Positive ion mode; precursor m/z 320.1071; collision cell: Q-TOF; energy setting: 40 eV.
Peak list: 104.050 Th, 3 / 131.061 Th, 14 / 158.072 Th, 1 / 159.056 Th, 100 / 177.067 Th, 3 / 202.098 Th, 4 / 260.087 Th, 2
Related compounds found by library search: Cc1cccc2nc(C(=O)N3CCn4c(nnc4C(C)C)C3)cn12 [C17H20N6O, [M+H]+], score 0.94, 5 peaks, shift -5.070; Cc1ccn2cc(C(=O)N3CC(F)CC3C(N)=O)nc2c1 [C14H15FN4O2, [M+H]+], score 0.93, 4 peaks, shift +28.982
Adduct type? [M+H]+
Which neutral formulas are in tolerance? C23H13NO (+0.3 ppm), C15H17N3O3S (+2.4 ppm), C7H22ClN7OS2 (-5.5 ppm); 61 CHNOPSFCl formulas within 10 ppm
Neutral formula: C15H17N3O3S
Which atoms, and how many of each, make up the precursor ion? C15H18N3O3S+
Fragment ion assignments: 202.098 C11H12N3O+; 159.056 C9H7N2O+; 131.061 C8H7N2+
Give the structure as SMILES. Cc1cccc2nc(C(=O)N3CCSCC3CC(=O)O)cn12
